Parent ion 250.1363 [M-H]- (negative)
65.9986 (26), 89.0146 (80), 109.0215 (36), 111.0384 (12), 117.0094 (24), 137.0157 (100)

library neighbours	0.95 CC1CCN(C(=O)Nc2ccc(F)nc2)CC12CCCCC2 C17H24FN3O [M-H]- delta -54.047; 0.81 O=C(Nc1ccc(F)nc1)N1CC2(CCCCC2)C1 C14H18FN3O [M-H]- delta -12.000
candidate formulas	C13H18FN3O (+0.7 ppm), C10H19F2N3O2 (-3.8 ppm), C16H17N3 (+5.3 ppm); 9 CHNOPSFCl formulas within 10 ppm
formula	C13H18FN3O
fragments	137.0157 C6H2FN2O-, 117.0094 C6HN2O-, 111.0384 C5H4FN2-, 109.0215 C5H2FN2-, 89.0146 C5HN2-, 65.9986 C3NO-
groups	urea, pyridine, aryl fluoride
smiles	C1CCCN(C(=O)Nc2ccc(F)nc2)CC1C
instrument	Bruker timsTOF Pro 2
collision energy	60 eV
ccs	158.3
